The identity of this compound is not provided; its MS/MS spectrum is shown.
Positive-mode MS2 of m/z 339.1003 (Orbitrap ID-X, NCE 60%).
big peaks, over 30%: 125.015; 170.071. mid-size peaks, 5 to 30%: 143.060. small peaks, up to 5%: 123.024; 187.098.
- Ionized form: [M+H]+
- What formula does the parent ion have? C18H16ClN4O+
- For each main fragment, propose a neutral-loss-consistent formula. 187.098 C10H11N4+, 170.071 C10H8N3+, 125.015 C7H6Cl+
- Calculated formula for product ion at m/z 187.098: C10H11N4+
- Assigned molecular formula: C18H15ClN4O
- Proposed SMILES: O=C(Cc1ccc(Cl)cc1)NCc1nccnc1-c1cccnc1
